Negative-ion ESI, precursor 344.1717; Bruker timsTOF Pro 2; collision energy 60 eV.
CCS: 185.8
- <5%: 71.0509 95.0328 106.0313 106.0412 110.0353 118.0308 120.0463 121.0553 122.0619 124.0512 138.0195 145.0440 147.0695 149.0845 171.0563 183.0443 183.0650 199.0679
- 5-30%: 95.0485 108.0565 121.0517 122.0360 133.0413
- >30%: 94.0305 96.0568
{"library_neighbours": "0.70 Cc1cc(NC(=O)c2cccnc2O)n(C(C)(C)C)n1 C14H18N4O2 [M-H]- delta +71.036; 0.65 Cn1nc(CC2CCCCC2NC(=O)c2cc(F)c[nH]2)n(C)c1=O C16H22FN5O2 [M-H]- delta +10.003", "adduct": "[M-H]-", "neutral_mass": "345.1801", "formula": "C17H23N5O3", "smiles": "Cc1n[nH]c(C2CN(C(=O)c3cccnc3OCC(C)C)CCO2)n1", "name": "2-(3-methyl-1H-1,2,4-triazol-5-yl)-4-[2-(2-methylpropoxy)pyridine-3-carbonyl]morpholine"}
